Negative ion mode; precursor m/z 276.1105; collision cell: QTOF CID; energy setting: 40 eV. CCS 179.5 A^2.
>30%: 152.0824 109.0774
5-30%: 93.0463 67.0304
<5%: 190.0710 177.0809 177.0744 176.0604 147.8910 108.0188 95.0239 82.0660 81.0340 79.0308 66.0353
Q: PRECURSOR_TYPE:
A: [M-H]-
Q: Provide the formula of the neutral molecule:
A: C12H15N5O3
Q: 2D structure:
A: CC(C)n1ccc(C(=O)Nc2ccn(CC(=O)O)n2)n1
